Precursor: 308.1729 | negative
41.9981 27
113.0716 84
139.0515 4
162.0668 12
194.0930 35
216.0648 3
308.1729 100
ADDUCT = [M-H]-
CANDIDATE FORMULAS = C14H23N5O3 (+0.3 ppm), C12H25F2N5S (+1.0 ppm), C14H31NO2S2 (+1.8 ppm), C9H24ClN9O (+3.0 ppm), C13H27NO7 (+4.6 ppm); 6 CHNOPSFCl formulas within 5 ppm
FORMULA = C14H23N5O3
DIAGNOSTIC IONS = 41.9981 = cyanate
SMILES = COCCn1nc(C)c(NC(=O)N2CCNC(=O)C2C)c1C
INSTRUMENT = Orbitrap ID-X
COLLISION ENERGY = NCE 20%
